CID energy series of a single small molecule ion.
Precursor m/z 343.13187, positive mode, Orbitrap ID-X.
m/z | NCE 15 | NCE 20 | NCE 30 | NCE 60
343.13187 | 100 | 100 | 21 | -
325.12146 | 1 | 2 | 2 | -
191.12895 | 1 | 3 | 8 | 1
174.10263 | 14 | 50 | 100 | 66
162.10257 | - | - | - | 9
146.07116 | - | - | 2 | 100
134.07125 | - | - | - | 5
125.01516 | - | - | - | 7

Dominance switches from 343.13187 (C18H20ClN4O+) to 146.07116 (C8H8N3+) across the collision energy range.
What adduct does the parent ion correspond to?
[M+H]+
For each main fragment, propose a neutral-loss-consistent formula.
174.10263 C10H12N3+; 146.07116 C8H8N3+
Elemental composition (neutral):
C18H19ClN4O
Which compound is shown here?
2-(4-CHLOROPHENYL)-N-(2-{3-ETHYL-3H-IMIDAZO[4,5-B]PYRIDIN-2-YL}ETHYL)ACETAMIDE
Identify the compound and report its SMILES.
CCn1c(CCNC(=O)Cc2ccc(Cl)cc2)nc2cccnc21
